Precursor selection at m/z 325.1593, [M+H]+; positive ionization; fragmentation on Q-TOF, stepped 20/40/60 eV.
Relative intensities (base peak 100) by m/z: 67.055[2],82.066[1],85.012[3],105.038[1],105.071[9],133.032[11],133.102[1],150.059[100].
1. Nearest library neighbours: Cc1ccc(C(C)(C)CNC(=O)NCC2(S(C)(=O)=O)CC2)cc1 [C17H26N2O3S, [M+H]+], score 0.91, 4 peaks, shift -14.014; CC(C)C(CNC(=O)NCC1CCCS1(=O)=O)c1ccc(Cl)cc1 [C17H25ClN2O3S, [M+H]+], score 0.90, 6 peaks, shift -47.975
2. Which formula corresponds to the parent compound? C16H24N2O3S
3. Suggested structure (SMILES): O=C(NCC(C)c1cccc(C)c1)NCC1CCCS1(=O)=O
